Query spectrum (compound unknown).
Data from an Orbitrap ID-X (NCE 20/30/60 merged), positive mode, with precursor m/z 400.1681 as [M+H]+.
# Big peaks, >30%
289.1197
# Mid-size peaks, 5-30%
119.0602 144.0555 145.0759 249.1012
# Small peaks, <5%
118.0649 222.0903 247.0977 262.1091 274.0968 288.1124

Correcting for [M+H]+, the parent compound comes out at 400.1681 - 1.0073 = 399.1608 Da.
Entry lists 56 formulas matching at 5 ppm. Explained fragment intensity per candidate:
C22H18FN7 +0.1 ppm, 100%
C18H23F2N3O5 +0.6 ppm, 100%
C19H27F2N3S2 -1.6 ppm, 98%
C19H19F2N7O -2.7 ppm, 100%
Candidate C22H18FN7 preferred (+0.1 ppm, RDBE 17); candidates such as C18H23F2N3O5 achieve the same coverage only with more heteroatom kinds.
Fragment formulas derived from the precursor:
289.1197 C16H13N6+, loss of C6H6FN
247.0977 C15H11N4+, loss of C7H8FN3
Suggested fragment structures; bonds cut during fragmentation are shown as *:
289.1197 *Cc1nc(-c2ccc3ncnn3c2)c(-c2cccc(C)n2)[nH]1
Result: vactosertib | C22H18FN7 | Cc1cccc(-c2[nH]c(CNc3ccccc3F)nc2-c2ccc3ncnn3c2)n1
